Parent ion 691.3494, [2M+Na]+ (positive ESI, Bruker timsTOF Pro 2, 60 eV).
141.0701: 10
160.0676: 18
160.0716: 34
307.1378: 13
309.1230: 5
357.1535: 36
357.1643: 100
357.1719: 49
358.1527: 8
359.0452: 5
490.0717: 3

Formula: C20H22N4O
Smiles: Cc1nnc2n1CCN(Cc1ccc(OCc3ccccc3)cc1)C2
